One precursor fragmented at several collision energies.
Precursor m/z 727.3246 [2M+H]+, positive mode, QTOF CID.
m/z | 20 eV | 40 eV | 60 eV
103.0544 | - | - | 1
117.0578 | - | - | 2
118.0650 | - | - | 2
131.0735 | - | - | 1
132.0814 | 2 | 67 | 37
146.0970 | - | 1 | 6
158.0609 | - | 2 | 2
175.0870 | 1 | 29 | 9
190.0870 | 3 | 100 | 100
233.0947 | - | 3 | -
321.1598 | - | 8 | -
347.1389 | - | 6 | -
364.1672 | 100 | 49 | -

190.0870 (C11H12NO2+) becomes the base peak at high energy, while 364.1672 (C21H22N3O3+) holds that role at low energy.
Key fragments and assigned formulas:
364.1672 C21H22N3O3+, 190.0870 C11H12NO2+, 175.0870 C10H11N2O+, 132.0814 C9H10N+
Neutral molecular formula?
C21H21N3O3
What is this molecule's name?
5-methyl-N-{1-[3-(2-oxo-1,3-oxazolidin-3-yl)phenyl]ethyl}-1H-indole-2-carboxamide
Structural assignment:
Cc1ccc2[nH]c(C(=O)NC(C)c3cccc(N4CCOC4=O)c3)cc2c1
